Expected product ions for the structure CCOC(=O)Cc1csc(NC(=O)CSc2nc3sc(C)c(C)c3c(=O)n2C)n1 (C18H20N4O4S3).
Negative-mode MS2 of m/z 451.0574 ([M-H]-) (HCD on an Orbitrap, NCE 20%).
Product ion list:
[451.0575, 6], [377.0731, 71], [225.0147, 25], [209.0376, 15], [208.0540, 4], [201.9989, 100]
